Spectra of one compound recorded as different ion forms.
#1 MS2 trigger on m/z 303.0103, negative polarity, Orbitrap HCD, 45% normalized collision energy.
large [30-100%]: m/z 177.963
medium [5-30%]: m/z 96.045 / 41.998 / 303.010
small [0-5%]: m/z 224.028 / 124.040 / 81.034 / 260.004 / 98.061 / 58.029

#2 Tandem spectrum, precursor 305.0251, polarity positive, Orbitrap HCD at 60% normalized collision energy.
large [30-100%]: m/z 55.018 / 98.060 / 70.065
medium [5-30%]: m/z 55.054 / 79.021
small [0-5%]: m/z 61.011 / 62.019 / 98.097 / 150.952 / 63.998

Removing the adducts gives 304.0176 from 303.0103 as [M-H]-, 304.0178 from 305.0251 as [M+H]+.
{"formula": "C12H11Cl2FN2O2", "fragments": "from the [M+H]+ precursor, 98.060 C5H8NO+, 70.065 C4H8N+, 55.054 C4H7+, 55.018 C3H3O+", "smiles": "c1(F)c(Cl)cc(NC(=O)C2CCCC(=O)N2)cc1Cl"}
